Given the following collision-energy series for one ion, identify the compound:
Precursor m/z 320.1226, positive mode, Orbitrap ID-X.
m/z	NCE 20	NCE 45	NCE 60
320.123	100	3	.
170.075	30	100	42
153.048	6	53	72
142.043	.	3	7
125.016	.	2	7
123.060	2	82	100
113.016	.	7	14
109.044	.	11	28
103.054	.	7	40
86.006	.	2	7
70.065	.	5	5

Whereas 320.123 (C16H19FN3OS+) is the most intense fragment under gentle conditions, 123.060 (C8H8F+) prevails under harsh ones.
ADDUCT: [M+H]+
FRAGMENTS: 170.075 C7H12N3S+, 153.048 C7H9N2S+, 123.060 C8H8F+, 113.016 C4H5N2S+, 109.044 C7H6F+, 103.054 C8H7+
FORMULA: C16H18FN3OS
SMILES: O=C(CCc1ccccc1F)NC1CCN(c2nccs2)C1
